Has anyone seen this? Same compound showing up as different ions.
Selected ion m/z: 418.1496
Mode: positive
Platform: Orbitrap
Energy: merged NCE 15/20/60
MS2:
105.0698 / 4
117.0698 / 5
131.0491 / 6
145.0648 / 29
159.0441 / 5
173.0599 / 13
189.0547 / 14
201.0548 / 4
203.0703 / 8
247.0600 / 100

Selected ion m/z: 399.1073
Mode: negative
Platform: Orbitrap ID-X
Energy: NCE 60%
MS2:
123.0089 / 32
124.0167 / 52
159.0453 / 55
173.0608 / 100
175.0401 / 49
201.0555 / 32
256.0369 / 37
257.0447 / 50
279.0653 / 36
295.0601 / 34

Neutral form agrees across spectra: 400.1158 from 418.1496 as [M+NH4]+; 400.1146 from 399.1073 as [M-H]-.
1. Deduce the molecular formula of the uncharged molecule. C21H20O8
2. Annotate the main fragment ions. from the [M+NH4]+ precursor, 247.0600 C13H11O5+, 203.0703 C12H11O3+, 189.0547 C11H9O3+, 173.0599 C11H9O2+, 145.0648 C10H9O+
3. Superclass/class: Lignans, neolignans and related compounds > Lignan lactones
4. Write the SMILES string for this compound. COc1cc(C2c3cc4c(c(O)c3CC3COC(=O)C32)OCO4)cc(OC)c1O
5. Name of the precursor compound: 4-hydroxy-9-(4-hydroxy-3,5-dimethoxy-phenyl)-5a,6,8a,9-tetrahydro-5H-isobenzofuro[6,5-f][1,3]benzodioxol-8-one
6. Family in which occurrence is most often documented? Berberidaceae
